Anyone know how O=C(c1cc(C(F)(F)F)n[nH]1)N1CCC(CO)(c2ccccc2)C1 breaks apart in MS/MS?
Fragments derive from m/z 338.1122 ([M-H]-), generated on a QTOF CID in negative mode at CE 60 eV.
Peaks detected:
+++, > 30 %: 65.014 / 135.017
++, 5–30 %: 134.009 / 162.004
+, ≤ 5 %: 68.995 / 87.004 / 132.989 / 160.012
Collision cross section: 184.6
